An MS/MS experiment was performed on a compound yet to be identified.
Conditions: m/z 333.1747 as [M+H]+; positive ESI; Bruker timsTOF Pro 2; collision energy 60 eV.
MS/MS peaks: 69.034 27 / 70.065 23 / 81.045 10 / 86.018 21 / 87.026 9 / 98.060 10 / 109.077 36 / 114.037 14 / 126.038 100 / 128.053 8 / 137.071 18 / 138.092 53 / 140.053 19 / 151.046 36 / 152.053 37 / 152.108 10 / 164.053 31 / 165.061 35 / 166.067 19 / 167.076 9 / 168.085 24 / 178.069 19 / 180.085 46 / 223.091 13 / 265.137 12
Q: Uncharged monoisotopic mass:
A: 332.1671
Q: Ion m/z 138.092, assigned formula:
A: C8H12NO+
Q: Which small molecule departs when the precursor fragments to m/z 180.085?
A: C7H11N3O
Q: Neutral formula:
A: C17H24N4OS
Q: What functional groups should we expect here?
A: amide; piperidine; pyrazole; thiazole
Q: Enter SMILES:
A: Cc1nc(C2CCCN(C(=O)CCCn3cccn3)C2)sc1C
